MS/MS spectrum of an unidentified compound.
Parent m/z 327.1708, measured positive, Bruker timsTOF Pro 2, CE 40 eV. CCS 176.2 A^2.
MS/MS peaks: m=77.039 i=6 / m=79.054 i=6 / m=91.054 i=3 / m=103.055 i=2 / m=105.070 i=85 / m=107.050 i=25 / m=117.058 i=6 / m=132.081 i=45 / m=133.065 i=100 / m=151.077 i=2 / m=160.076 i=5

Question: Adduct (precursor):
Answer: [M+H]+
Question: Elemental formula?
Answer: C19H22N2O3
Question: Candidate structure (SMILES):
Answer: O=C(NCc1ccccc1OCCO)C1CCCc2cccnc21
